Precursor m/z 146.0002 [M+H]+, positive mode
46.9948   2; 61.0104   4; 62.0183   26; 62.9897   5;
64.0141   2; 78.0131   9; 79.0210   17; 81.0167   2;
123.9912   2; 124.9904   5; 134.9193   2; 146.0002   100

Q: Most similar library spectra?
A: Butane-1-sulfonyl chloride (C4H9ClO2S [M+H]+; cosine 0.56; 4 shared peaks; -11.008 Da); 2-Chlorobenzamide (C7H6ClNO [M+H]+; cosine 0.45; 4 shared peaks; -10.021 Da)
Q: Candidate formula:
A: C5H4ClNO2
Q: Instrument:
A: Orbitrap ID-X
Q: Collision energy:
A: 20% (normalized)
